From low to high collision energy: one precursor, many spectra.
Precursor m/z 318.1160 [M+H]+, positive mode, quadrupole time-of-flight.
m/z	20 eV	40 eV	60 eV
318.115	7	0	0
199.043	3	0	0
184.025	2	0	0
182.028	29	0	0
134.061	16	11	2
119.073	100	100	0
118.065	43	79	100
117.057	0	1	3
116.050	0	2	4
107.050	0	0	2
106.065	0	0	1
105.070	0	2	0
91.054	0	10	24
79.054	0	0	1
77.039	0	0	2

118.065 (C8H8N+) becomes the base peak at high energy, while 119.073 (C8H9N+) holds that role at low energy.
Q: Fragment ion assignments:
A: 182.028 C8H8NO2S+; 119.073 C8H9N+; 118.065 C8H8N+; 91.054 C7H7+
Q: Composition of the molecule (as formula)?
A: C17H19NO3S
Q: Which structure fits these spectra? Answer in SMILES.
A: COc1cc(C)c(C)cc1S(=O)(=O)N1CCc2ccccc21
